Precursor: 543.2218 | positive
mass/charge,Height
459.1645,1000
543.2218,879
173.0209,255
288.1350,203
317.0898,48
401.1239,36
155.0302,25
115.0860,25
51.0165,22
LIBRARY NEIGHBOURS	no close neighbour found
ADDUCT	[M+H]+
CANDIDATE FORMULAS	C28H29F3N4O4 (+0.8 ppm), C23H27FN10O5 (-0.9 ppm), C30H35FO6S (+1.3 ppm); 236 CHNOPSFCl formulas within 5 ppm
FORMULA	C28H29F3N4O4
FRAGMENTS	459.1645 C23H22F3N4O3+, 173.0209 C8H4F3O+
CLASS	Organoheterocyclic compounds > Pyridines and derivatives > Bipyridines and oligopyridines
SMILES	Cc1ncc(NC(=O)c2cccc(C(F)(F)F)c2)cc1-c1cnc(OC2CCOCC2)c(N2CCOCC2)c1
INSTRUMENT	Orbitrap ID-X
COLLISION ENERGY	merged NCE 20/45/60
